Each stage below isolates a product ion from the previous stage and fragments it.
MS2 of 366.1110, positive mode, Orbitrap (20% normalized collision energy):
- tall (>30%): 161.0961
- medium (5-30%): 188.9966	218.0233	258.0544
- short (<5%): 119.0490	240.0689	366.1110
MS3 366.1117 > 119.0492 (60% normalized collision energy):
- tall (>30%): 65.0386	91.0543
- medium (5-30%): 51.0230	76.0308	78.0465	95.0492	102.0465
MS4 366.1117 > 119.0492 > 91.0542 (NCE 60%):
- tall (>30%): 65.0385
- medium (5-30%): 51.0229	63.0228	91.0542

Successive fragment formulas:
C16H20N3O5S+ -(C8H13N3O4S)-> C8H7O+ -(CO)-> C7H7+
- Adduct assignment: [M+H]+
- What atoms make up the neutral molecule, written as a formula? C16H19N3O5S
- Elucidated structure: COc1cccc(C2CCCN2S(=O)(=O)c2cnn(CC(=O)O)c2)c1
